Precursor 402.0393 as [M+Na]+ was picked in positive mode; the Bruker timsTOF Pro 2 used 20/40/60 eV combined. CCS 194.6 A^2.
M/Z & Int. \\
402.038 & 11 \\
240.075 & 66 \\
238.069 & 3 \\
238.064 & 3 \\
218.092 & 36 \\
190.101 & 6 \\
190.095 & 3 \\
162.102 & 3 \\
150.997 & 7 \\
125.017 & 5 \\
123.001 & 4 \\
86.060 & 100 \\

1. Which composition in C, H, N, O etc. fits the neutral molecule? C17H15Cl2N3O3
2. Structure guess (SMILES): Cc1ccnc2c1NC(=O)CN2C(=O)C(C)Oc1cccc(Cl)c1Cl
3. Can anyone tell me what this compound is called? 4-[2-(2,3-dichlorophenoxy)propanoyl]-8-methyl-1H,2H,3H,4H-pyrido[2,3-b]pyrazin-2-one
